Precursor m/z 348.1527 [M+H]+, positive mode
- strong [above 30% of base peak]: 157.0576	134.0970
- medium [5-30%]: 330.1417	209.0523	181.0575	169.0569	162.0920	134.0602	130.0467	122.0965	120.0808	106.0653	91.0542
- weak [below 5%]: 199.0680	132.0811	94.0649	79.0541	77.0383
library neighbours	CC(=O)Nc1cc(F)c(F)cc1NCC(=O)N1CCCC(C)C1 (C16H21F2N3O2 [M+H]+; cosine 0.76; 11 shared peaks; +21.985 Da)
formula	C18H19F2N3O2
smiles	CCN(C(=O)CNc1cc(F)c(F)cc1NC(C)=O)c1ccccc1
name	2-[(2-acetamido-4,5-difluorophenyl)amino]-N-ethyl-N-phenylacetamide
instrument	Bruker timsTOF Pro 2
collision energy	40 eV
ccs	179.8
